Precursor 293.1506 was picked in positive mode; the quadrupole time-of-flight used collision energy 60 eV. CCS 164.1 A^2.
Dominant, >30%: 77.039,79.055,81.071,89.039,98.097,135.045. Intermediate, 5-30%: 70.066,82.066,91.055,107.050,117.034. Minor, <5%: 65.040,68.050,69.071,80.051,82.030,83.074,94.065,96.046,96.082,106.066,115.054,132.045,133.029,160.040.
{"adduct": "[M+H]+", "formula": "C15H20N2O4", "smiles": "CC1CC(O)CN(C(=O)NCc2cccc(C(=O)O)c2)C1"}
